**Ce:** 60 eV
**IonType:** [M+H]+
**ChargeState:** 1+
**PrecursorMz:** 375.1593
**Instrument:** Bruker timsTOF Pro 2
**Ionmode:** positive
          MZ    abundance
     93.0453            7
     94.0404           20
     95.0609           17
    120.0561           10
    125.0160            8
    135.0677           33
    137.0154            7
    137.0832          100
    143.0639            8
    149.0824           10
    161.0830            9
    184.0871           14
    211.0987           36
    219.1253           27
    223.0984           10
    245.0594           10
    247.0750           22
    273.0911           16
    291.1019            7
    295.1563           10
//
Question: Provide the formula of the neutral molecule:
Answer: C19H23ClN4O2
Question: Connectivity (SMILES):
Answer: Clc1ccccc1C1CN(c2nccc(NC3CCCOC3)n2)CCO1
